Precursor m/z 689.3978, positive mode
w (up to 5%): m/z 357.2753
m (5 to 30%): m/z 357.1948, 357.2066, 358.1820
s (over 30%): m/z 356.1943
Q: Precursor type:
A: [2M+Na]+
Q: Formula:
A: C18H27N3O3
Q: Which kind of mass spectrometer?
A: Bruker timsTOF Pro 2
Q: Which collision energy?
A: 20 eV
Q: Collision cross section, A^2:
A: 258.0
